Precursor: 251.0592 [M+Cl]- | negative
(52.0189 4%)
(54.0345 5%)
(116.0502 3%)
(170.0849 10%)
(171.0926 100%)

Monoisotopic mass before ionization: 216.0899
Which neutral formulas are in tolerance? C12H12N2O2 (-0.4 ppm), C9H16ClF3 (+2.5 ppm), C7H13ClN6 (+3.6 ppm), C7H15F3N2S (-4.7 ppm)
Empirical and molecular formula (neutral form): C12H12N2O2
Fragment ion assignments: 171.0926 C11H11N2-, 170.0849 C11H10N2-
What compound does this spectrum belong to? 5-methyl-2-(3-methylphenyl)-1H-imidazole-4-carboxylic acid
Structure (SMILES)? c1(C)cccc(-c2nc(C(=O)O)c(C)[nH]2)c1
MS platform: Orbitrap ID-X
Collision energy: NCE 60
